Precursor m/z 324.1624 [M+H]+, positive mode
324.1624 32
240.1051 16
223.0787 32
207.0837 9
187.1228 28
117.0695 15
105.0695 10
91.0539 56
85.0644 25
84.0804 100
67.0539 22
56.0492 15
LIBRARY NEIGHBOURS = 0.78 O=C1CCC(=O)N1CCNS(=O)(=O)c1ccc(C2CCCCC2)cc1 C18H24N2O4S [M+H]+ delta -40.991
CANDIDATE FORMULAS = C17H25NO3S (-1.2 ppm), C18H18FN5 (+1.5 ppm), C14H23F2NO5 (+2.1 ppm), C7H21ClF3N9 (-2.9 ppm), C17H23ClFN3 (-4.1 ppm); 13 CHNOPSFCl formulas within 5 ppm
FORMULA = C17H25NO3S
GROUPS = sulfonamide, benzene ring
NAME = 4-cyclohexyl-N-(tetrahydro-2-furanylmethyl)benzenesulfonamide
SMILES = O=S(=O)(NCC1CCCO1)c1ccc(C2CCCCC2)cc1
INSTRUMENT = Orbitrap ID-X
COLLISION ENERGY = NCE 20/30/60 merged
